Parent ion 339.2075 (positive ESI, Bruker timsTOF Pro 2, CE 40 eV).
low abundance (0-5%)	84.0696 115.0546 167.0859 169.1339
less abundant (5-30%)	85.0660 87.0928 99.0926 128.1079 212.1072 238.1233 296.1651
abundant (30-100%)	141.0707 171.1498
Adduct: [M+H]+
Precursor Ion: C21H27N2O2+
Formula: C21H26N2O2
Rdbe: 10
Groups: amide, tertiary amine, benzene ring, piperazine
Smiles: C1CCC(CN2CCN(C(=O)Cc3ccc4ccccc4c3)CC2)O1
Name: 2-(naphthalen-2-yl)-1-{4-[(oxolan-2-yl)methyl]piperazin-1-yl}ethan-1-one
